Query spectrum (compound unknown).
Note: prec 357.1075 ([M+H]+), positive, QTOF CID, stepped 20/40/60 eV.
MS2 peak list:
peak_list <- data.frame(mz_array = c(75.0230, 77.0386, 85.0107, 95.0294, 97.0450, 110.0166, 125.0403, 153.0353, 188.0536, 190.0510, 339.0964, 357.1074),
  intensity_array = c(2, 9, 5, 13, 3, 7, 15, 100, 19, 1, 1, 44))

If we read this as [M+H]+, the neutral should be 357.1075 - 1.0073 = 356.1002 Da.
There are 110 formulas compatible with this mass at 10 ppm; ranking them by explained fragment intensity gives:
C16H18F2N2O3S -1.1 ppm, 100%
C13H16F4N2O5 +1.9 ppm, 100%
C19H17FN2O2S +2.1 ppm, 100%
C9H18F2N8OS2 -3.0 ppm, 100%
C9H15F3N8O2S +3.2 ppm, 100%
The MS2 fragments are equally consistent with C19H17FN2O2S and with C13H16F4N2O5; C19H17FN2O2S is the formula (+2.1 ppm, RDBE 12).
Reading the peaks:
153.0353 C8H6FO2+, loss of C11H12N2S
125.0403 C7H6FO+, loss of C12H12N2OS
110.0166 C6H3FO+, loss of C13H15N2OS
95.0294 C6H4F+, loss of C13H14N2O2S
77.0386 C6H5+, loss of C13H13FN2O2S; phenyl
These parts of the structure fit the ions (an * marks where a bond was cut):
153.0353 *C(=O)c1ccc(OC)c(F)c1
125.0403 *c1ccc(OC)c(F)c1
110.0166 *Oc1ccc(*)cc1F
95.0294 *c1ccc(*)c(F)c1
Output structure COc1ccc(C(=O)NCCc2csc(-c3ccccc3)n2)cc1F, formula C19H17FN2O2S.
